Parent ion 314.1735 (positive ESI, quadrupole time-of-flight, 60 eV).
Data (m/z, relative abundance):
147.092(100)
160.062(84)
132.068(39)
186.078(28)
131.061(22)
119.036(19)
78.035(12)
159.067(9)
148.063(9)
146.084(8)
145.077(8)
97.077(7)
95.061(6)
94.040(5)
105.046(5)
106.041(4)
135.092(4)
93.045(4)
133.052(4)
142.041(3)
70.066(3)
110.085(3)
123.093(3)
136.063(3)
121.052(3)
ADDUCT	[M+H]+
FORMULA	C15H19N7O
FRAGMENTS	186.078 C9H8N5+, 160.062 C7H6N5+, 147.092 C9H11N2+, 132.068 C8H8N2+, 131.061 C8H7N2+
SMILES	c12ncnc(N3CC(OC)CC3c3nc(C)c(C)[nH]3)c1[nH]cn2
